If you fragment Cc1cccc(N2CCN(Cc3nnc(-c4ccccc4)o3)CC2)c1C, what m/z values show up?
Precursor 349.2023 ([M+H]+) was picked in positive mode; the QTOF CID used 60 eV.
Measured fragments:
Tall: 105.0706 [C8H9+] / 117.0580 [C8H7N+] / 132.0816 [C9H10N+] / 144.0815 [C10H10N+] / 145.0880 [C10H11N+] / 160.1129 [C11H14N+] / 188.1317 [C12H16N2+]
Medium: 173.1083 [C11H13N2+]
CCS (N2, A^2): 187.6
